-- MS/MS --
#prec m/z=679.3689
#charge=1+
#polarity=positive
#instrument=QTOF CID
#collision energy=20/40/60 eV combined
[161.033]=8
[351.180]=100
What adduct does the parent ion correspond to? [2M+Na]+. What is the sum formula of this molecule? C18H24N4O2. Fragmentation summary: 351.180 C18H24N4NaO2+, 161.033 C6H6N2NaO2+. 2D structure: Cc1cc(CNC(=O)N2CCN(c3cccc(C)c3C)CC2)no1.
